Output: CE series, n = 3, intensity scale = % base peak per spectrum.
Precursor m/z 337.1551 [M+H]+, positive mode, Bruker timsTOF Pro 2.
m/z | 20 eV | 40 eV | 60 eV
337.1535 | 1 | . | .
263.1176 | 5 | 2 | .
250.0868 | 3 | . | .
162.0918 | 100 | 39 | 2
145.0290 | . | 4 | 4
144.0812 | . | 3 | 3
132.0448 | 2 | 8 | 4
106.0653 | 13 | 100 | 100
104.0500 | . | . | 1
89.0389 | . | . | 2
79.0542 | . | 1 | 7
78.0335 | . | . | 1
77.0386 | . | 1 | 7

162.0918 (C10H12NO+) is most intense at low collision energy but is overtaken by 106.0653 (C7H8N+) at high collision energy.
- Give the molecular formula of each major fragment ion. 162.0918 C10H12NO+; 106.0653 C7H8N+
- Which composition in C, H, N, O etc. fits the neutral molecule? C20H20N2O3
- Canonical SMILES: c12ccccc1cc(C(=O)N(C)Cc1ccccc1NC(=O)CC)o2
